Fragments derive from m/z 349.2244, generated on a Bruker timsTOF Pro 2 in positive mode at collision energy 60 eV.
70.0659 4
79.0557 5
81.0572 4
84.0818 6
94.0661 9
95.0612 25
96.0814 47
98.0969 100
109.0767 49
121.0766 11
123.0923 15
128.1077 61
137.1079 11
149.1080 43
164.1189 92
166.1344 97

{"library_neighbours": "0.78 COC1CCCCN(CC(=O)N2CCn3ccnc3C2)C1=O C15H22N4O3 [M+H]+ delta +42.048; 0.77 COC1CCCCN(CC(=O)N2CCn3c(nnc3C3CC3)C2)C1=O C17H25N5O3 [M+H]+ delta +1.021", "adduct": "[M+H]+", "formula": "C18H28N4O3", "groups": "amide; lactam; methoxy; piperidine; pyrazole", "smiles": "COC1CCCCN(CC(=O)N2CCC(c3cc(C)n[nH]3)CC2)C1=O"}
